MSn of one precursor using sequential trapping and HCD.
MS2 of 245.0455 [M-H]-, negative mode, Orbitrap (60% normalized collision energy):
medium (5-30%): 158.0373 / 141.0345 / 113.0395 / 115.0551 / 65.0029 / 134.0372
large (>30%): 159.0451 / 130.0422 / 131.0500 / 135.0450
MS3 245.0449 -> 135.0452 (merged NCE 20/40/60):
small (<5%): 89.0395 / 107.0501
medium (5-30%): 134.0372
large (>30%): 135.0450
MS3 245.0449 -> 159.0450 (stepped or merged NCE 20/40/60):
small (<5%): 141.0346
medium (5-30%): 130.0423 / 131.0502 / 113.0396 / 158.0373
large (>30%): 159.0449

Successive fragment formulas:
C13H9O5- -(C5H2O3)-> C8H7O2-
{"formula": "C13H10O5", "class": "Benzenoids > Phenols > Benzenediols", "np_class": "Shikimates and Phenylpropanoids / Styrylpyrones / Kavalactones and derivatives", "smiles": "O=c1cc(O)cc(C=Cc2ccc(O)c(O)c2)o1", "name": "hispidin", "reported_from": "Inonotus hispidus, Phellinus linteus and 4 more"}
